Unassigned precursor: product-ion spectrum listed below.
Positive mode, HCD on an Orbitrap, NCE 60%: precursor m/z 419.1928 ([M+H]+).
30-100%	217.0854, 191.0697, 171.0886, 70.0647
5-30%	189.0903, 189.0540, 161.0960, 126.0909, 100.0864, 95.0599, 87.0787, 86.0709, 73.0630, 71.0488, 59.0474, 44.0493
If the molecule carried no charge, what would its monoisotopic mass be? 418.1852. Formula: C20H26N4O6. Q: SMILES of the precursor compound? CCc1cc(=O)oc2cc(OC(C)C(=O)NC(CCCN=C(N)N)C(=O)O)ccc12. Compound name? EiM08-08824.
